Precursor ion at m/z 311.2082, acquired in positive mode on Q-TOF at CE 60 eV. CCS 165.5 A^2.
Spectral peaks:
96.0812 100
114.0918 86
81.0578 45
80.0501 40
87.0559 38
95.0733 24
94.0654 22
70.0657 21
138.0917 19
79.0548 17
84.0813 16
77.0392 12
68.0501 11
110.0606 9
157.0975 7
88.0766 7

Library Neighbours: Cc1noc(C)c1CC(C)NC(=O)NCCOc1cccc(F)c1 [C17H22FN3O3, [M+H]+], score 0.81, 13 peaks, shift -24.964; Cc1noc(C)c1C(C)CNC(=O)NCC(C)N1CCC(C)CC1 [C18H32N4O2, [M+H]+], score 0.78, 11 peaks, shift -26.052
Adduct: [M+H]+
Candidate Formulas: C15H26N4O3 (+1.4 ppm), C14H31ClN2O3 (-4.5 ppm), C13H23FN8 (-6.6 ppm), C12H30N4O3S (-9.5 ppm); 13 CHNOPSFCl formulas within 10 ppm
Formula: C15H26N4O3
Fragments: 114.0918 C6H12NO+; 96.0812 C6H10N+; 81.0578 C5H7N+
Smiles: C1CN(CCNC(=O)NCC(C)c2c(C)noc2C)CCO1
